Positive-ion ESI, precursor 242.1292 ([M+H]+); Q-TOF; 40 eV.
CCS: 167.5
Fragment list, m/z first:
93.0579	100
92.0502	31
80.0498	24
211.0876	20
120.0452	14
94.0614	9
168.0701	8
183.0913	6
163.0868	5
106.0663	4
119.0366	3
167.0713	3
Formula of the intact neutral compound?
C14H15N3O
Inferred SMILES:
CNC(=O)c1ccc(NCc2ccncc2)cc1
